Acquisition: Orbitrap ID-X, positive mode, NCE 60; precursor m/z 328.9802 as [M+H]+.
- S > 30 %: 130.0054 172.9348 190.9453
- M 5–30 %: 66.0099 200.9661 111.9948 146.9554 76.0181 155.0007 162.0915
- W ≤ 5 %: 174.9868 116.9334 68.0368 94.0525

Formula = C11H10BrClN4O
Smiles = CCn1ncc(Br)c1C(=O)Nc1ccc(Cl)cn1
